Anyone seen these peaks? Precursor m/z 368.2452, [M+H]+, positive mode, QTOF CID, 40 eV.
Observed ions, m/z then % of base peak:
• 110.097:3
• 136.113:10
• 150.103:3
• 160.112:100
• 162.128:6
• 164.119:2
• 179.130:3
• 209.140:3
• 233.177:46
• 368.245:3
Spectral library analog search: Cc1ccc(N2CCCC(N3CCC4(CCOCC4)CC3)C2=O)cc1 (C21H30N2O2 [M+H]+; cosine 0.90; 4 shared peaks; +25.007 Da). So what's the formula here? C21H29N5O. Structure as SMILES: O=C1C(N2CCC(c3n[nH]c(CC)n3)CC2)CCCN1c1ccc(C)cc1.
